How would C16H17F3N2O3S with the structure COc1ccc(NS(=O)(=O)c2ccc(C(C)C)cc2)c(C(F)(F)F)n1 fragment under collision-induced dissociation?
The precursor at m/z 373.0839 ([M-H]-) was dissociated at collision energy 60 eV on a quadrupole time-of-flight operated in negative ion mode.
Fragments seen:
up to 5%: m/z 107.005, 342.029
5 to 30%: m/z 63.963, 135.081, 155.006
over 30%: m/z 119.086, 183.049
CCS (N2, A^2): 184.1
